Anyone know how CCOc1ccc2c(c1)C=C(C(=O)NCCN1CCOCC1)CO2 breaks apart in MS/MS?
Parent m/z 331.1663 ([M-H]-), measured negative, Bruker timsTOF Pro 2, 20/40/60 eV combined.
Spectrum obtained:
m/z 145.027 intensiteit 57
m/z 145.031 intensiteit 68 = C9H5O2-
m/z 146.037 intensiteit 999 = C9H6O2-
m/z 175.076 intensiteit 226 = C11H11O2-
m/z 331.169 intensiteit 147 = C18H23N2O4-
CCS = 193.1
